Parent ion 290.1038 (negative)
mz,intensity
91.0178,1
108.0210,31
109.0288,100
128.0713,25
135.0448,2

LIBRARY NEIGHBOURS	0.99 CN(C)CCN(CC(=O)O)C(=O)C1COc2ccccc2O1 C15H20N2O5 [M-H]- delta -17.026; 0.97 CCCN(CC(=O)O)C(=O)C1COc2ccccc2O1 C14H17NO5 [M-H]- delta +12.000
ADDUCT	[M-H]-
CANDIDATE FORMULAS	C15H17NO5 (+1.4 ppm), C13H22FNOS2 (-5.5 ppm), C14H18N3O2P (-8.9 ppm); 27 CHNOPSFCl formulas within 10 ppm
FORMULA	C15H17NO5
PRECURSOR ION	C15H16NO5-
FRAGMENTS	128.0713 C6H10NO2-, 109.0288 C6H5O2-, 108.0210 C6H4O2-
GROUPS	carboxylic acid, amide, benzene ring
SMILES	O=C(O)CN(CC1CC1)C(=O)C1COc2ccccc2O1
INSTRUMENT	Bruker timsTOF Pro 2
COLLISION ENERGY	40 eV
CCS	243.5
